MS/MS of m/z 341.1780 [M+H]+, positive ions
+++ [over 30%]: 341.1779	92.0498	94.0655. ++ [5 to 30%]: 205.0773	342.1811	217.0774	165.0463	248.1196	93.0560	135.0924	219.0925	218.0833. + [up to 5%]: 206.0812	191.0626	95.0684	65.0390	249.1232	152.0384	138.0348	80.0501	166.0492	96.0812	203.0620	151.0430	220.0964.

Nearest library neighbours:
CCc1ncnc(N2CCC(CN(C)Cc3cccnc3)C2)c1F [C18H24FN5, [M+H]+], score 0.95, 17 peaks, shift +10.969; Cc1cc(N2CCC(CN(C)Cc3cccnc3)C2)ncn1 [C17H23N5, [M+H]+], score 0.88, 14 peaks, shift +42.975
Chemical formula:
C19H21FN4O
Q: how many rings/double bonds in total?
11
What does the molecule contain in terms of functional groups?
tertiary amine; benzene ring; pyridine; pyrrolidine; aryl fluoride
Structure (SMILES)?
CN(Cc1cccnc1)CC1CCN(c2nc3cc(F)ccc3o2)C1
Instrument:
Bruker timsTOF Pro 2
Energy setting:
20/40/60 eV combined
Collision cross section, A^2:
173.7
